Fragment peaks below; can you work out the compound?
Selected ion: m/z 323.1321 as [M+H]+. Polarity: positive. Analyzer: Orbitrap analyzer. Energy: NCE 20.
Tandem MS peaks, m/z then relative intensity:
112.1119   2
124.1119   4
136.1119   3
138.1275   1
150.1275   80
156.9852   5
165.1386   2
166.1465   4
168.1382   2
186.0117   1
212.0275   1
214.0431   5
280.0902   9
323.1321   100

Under [M+H]+, neutral M equals 323.1321 - 1.0073 = 322.1248 Da.
24 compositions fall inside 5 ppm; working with C17H20ClFN2O (0.0 ppm; RDBE 8).
Can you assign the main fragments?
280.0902 C15H16ClFNO+, loss of C2H5N
214.0431 C10H10ClFNO+, loss of C7H11N
166.1465 C10H18N2+, loss of C7H3ClFO
156.9852 C7H3ClFO+, loss of C10H18N2
150.1275 C10H16N+, loss of C7H5ClFNO
124.1119 C8H14N+, loss of C9H7ClFNO
Explained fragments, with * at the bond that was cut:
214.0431 *C1CN(C(=O)c2ccc(F)cc2Cl)C1
166.1465 *N1CC(N2CC3CCCC3C2)C1
156.9852 *C(=O)c1ccc(F)cc1Cl
150.1275 *CC(C*)N1CC2CCCC2C1
The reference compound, O=C(c1ccc(F)cc1Cl)N1CC(N2CC3CCCC3C2)C1, has the formula C17H20ClFN2O.
